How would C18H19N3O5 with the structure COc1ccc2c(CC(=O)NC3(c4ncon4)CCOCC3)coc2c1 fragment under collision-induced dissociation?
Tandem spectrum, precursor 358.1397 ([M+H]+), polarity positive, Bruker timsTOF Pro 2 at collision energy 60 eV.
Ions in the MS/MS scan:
strong (>30%): 161.0604 [C10H9O2+] 133.0654 [C9H9O+]
medium (5-30%): 146.0371 [C7H4N3O+] 123.0568 [C6H7N2O+] 118.0422 [C6H4N3+] 103.0547 [C8H7+] 100.0760 [C5H10NO+] 90.0463 [C7H6+] 89.0395 [C7H5+] 79.0541 77.0391 [C6H5+]
CCS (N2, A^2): 177.9
